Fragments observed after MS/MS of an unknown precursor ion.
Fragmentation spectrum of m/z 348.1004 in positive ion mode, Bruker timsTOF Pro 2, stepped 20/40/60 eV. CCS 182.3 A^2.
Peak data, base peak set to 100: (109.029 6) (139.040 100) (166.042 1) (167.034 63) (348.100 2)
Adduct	[M+H]+
Formula	C18H18ClNO4
Smiles	Cc1occc(=O)c1OCC(=O)N1CC(C)(C)c2ccc(Cl)cc21
Name	3-[2-(6-chloro-3,3-dimethyl-2,3-dihydro-1H-indol-1-yl)-2-oxoethoxy]-2-methyl-4H-pyran-4-one
